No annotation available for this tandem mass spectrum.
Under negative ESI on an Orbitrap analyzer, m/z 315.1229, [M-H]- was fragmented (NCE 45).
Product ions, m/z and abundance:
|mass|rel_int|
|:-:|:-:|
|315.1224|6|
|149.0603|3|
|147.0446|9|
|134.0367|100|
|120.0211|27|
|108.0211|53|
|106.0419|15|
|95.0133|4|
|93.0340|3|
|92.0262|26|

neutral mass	316.1311
precursor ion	C18H19O5-
fragments	134.0367 C8H6O2-, 120.0211 C7H4O2-, 92.0262 C6H4O-
formula	C18H20O5
rdbe	9
class	Linear 1,3-diarylpropanoids / Chalcones and dihydrochalcones
np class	Shikimates and Phenylpropanoids / Flavonoids / Chalcones
groups	ketone; phenol; methoxy; benzene ring
smiles	COc1cc(OC)c(CCC(=O)c2ccc(O)cc2)c(OC)c1
name	Loureirin B
reported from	Garcinia dulcis
